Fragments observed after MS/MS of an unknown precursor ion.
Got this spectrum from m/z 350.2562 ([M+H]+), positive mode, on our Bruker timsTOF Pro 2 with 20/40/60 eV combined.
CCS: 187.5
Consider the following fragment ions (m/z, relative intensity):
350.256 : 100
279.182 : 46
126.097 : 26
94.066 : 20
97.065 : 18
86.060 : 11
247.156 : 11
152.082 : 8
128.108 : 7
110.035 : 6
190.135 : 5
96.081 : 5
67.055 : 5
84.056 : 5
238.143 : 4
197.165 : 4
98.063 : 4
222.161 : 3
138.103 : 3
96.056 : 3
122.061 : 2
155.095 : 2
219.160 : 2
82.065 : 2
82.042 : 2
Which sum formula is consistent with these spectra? C18H31N5O2
Identify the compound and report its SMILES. CCCn1[nH]ccc1=NC(=O)CN1CC(OC)CC1CN1CCCC1
